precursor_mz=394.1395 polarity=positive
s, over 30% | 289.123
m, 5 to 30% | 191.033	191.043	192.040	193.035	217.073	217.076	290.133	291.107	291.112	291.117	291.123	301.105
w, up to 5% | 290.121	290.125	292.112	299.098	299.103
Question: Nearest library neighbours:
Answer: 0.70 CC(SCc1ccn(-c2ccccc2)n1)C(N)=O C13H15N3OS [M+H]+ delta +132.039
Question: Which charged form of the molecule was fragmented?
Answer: [M+Na]+
Question: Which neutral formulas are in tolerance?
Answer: C19H22ClN5O (-2.7 ppm), C15H17F4N7 (+5.7 ppm), C16H25ClF3NO3 (+7.5 ppm), C14H21F4N3O4 (+9.3 ppm); 77 CHNOPSFCl formulas within 10 ppm
Question: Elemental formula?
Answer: C19H22ClN5O
Question: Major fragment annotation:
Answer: 299.103 C14H17ClN4Na+; 291.112 C16H13N5O+; 289.123 C15H18ClN4+; 217.073 C13H10N2Na+
Question: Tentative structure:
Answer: n1oc(C)cc1CN1CCN(Cc2cnn(-c3ccc(Cl)cc3)c2)CC1
Question: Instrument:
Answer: Bruker timsTOF Pro 2
Question: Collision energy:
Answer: 20 eV
Question: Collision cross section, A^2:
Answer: 199.2
